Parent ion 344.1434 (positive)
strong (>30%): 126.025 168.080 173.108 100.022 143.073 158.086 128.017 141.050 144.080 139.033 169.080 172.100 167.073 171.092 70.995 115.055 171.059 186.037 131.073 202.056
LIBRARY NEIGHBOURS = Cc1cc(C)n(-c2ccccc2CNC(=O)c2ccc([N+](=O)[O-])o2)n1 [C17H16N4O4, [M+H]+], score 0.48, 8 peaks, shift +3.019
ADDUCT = [M+H]+
CANDIDATE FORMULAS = C18H21N3O2S (+2.0 ppm), C11H24ClFN5O2P (+6.1 ppm), C13H27FNO4PS (-6.2 ppm), C14H25Cl2F2N3 (-9.4 ppm); 60 CHNOPSFCl formulas within 10 ppm
FORMULA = C18H21N3O2S
FRAGMENTS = 169.080 C8H13N2S+, 144.080 C10H10N+, 143.073 C10H9N+, 141.050 C6H9N2S+, 139.033 C6H7N2S+, 126.025 C5H6N2S+, 115.055 C9H7+, 100.022 C4H6NS+
SMILES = C(#C)c1cccc(N(C)Cc2csc(N(CCOC)C(C)=O)n2)c1
INSTRUMENT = Bruker timsTOF Pro 2
COLLISION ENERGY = 60 eV
CCS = 176.7
